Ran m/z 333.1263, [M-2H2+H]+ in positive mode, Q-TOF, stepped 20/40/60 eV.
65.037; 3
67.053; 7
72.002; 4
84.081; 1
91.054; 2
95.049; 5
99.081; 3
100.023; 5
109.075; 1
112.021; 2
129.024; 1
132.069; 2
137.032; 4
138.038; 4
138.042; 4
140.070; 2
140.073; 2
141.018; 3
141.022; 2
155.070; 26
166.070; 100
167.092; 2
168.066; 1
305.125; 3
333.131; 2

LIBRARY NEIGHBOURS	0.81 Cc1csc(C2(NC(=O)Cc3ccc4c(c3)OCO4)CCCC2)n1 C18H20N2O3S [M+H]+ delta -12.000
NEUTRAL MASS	336.1508
CANDIDATE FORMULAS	C17H24N2O3S (-1.3 ppm), C7H20ClF3N10 (-2.9 ppm), C15H29O4PS (-6.2 ppm), C13H23F2N4O2P (-7.0 ppm), C15H21FN6S (-8.7 ppm); 50 CHNOPSFCl formulas within 10 ppm
FORMULA	C17H24N2O3S
SMILES	COC(=O)C1CCCC1C(=O)NC1(c2nc(C)cs2)CCCC1
